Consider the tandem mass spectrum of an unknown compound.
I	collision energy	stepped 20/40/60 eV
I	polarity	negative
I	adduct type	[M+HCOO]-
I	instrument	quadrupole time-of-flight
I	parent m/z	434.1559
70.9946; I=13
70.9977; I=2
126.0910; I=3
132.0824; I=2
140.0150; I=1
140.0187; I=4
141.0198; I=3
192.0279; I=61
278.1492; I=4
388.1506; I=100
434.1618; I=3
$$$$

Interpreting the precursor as [M+HCOO]- gives M = 434.1559 - 44.9982, i.e. 389.1577 Da.
Accurate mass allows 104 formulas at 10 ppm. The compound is C20H24FN3O2S (+1.0 ppm, 10 rings plus double bonds).
Product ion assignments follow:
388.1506 C20H23FN3O2S-, loss of formic acid from the adduct (CH2O2)
192.0279 C10H7FNS-, loss of C11H18N2O4
126.0910 C7H12NO-, loss of C14H13FN2O3S
Bond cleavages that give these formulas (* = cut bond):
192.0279 *c1sc(-c2ccc(F)cc2)nc1C
126.0910 *N1CCOC2(CCC2)C1
Conclusion: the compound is Cc1nc(-c2ccc(F)cc2)sc1C(C)NC(=O)N1CCOC2(CCC2)C1, formula C20H24FN3O2S.
